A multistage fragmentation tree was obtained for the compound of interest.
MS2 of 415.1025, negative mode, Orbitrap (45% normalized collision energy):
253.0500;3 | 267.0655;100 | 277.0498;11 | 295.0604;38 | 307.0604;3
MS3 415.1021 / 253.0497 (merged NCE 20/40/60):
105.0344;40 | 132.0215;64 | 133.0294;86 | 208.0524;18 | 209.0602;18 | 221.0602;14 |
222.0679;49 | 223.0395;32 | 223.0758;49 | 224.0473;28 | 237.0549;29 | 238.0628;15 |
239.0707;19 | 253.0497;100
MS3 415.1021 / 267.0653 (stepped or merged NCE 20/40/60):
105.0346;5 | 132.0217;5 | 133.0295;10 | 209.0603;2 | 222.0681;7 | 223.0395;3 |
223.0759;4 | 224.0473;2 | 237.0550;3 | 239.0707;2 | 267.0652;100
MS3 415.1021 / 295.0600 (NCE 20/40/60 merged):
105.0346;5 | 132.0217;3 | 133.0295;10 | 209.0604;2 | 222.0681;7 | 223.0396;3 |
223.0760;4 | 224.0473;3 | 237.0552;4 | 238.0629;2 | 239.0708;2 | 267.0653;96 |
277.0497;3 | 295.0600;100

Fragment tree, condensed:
C21H19O9-, minus C6H10O5 gives C15H9O4-
C21H19O9-, minus C5H8O5 gives C16H11O4-
C21H19O9-, minus C4H8O4 gives C17H11O5-
What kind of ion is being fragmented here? [M-H]-. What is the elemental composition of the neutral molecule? C21H20O9. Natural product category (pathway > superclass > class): Shikimates and Phenylpropanoids > Isoflavonoids > Isoflavones. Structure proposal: O=c1c(-c2ccc(O)cc2)coc2c(C3OC(CO)C(O)C(O)C3O)c(O)ccc12. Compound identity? Puerarin.
